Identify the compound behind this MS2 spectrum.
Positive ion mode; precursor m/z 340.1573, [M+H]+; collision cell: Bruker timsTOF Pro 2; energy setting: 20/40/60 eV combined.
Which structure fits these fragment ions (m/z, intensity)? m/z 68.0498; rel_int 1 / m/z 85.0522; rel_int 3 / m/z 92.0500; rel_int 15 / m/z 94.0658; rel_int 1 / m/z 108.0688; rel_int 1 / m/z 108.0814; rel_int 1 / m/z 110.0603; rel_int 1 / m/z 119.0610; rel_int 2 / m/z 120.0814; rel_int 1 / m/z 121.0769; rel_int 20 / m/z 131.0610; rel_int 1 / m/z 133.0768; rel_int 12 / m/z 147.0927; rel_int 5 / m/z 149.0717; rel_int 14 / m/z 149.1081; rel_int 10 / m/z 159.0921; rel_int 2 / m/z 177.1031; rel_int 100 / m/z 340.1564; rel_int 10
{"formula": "C18H18FN5O", "smiles": "Fc1cccc2c(NCc3cccnc3N3CCOCC3)ncnc12"}
